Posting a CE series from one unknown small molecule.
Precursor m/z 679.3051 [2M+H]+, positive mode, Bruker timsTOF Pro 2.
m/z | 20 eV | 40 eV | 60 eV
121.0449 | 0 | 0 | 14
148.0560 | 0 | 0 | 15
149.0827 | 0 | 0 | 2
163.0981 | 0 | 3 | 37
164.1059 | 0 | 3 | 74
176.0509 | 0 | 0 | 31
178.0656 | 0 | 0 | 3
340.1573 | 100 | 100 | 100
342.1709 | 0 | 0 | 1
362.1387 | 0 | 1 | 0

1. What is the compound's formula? C18H18FN5O
2. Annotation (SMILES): c1(F)ccc(-c2nc(CN3CCn4c(nnc4C4CC4)C3)co2)cc1
